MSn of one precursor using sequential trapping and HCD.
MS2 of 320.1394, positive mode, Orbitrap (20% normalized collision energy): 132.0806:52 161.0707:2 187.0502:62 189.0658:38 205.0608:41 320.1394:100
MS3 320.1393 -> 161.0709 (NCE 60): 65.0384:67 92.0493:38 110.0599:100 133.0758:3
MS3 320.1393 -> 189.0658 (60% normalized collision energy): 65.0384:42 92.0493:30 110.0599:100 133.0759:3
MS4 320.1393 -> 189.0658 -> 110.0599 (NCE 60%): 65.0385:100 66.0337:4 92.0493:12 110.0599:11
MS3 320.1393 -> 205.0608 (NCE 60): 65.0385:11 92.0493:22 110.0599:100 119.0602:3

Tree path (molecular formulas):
C19H18N3O2+ -(C10H9NO)-> C9H9N2O+
C19H18N3O2+ -(C9H9N)-> C10H9N2O2+
- Ionization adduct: [M+H]+
- Molecular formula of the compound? C19H17N3O2
- Structure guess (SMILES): Cc1ccc2ncc(C(=O)N3CCc4ccccc4C3)c(=O)n2c1
